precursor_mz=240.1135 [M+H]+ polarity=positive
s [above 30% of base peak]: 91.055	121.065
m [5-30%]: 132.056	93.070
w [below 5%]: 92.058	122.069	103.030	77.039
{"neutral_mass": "239.1059", "candidate_formulas": "C14H13N3O (+1.5 ppm), C11H14FN3O2 (-3.3 ppm), C9H13F4N3 (+7.0 ppm), C7H10FN9 (+8.0 ppm), C8H15F2N3O3 (-8.0 ppm); 9 CHNOPSFCl formulas within 10 ppm", "formula": "C14H13N3O", "diagnostic_ions": "91.055 = benzyl/tropylium", "rdbe": "10", "smiles": "COc1ccccc1CNc1ccc(C#N)cn1", "instrument": "Bruker timsTOF Pro 2", "collision_energy": "stepped 20/40/60 eV", "ccs": "155.6"}
